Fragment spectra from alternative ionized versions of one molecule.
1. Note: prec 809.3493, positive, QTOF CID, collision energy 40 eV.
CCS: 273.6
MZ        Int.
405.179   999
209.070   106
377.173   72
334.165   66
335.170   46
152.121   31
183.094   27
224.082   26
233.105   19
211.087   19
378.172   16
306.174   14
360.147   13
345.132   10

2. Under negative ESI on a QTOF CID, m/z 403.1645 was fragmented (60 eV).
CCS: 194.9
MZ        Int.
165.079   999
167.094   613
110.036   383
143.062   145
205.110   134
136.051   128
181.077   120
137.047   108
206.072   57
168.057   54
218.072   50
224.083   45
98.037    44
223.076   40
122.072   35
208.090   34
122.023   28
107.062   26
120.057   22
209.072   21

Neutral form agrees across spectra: 404.1710 from 809.3493 as [2M+H]+; 404.1718 from 403.1645 as [M-H]-.
{"formula": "C20H20N8O2", "fragments": "from the [2M+H]+ precursor, 405.179 C20H21N8O2+", "smiles": "Cc1c(C(=O)N2CCCC(c3nc(=O)[nH][nH]3)C2)nnn1-c1cccc2cccnc12"}
